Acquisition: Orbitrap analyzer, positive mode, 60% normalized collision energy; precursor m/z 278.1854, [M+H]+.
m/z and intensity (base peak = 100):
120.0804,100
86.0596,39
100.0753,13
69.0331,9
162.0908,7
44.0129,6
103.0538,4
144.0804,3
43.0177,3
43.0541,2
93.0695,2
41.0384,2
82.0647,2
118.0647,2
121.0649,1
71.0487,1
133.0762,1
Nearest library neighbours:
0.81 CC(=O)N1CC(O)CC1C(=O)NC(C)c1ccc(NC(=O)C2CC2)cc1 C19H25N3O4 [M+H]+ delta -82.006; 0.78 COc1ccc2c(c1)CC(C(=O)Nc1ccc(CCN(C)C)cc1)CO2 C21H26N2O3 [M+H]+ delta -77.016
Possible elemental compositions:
C10H24ClN7 (-0.2 ppm), C8H20FN9O (+2.3 ppm), C15H23N3O2 (-3.3 ppm)
Based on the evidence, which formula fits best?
C15H23N3O2
Which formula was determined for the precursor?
C15H24N3O2+
Major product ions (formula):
162.0908 C10H12NO+; 120.0804 C8H10N+; 100.0753 C5H10NO+; 86.0596 C4H8NO+; 69.0331 C4H5O+
Structural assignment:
CNCCCC(=O)NC(C)c1cccc(NC(C)=O)c1
